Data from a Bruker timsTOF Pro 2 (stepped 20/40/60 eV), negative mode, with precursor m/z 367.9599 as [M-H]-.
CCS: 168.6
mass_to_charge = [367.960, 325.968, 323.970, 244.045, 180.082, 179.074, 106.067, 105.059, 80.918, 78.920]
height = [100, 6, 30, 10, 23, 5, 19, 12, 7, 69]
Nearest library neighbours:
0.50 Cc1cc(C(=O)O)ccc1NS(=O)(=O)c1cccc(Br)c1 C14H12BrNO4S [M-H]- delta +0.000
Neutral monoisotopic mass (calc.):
368.9670
Best-fit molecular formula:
C14H12BrNO4S
What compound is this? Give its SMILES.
Cc1ccc(NS(=O)(=O)c2ccccc2Br)c(C(=O)O)c1
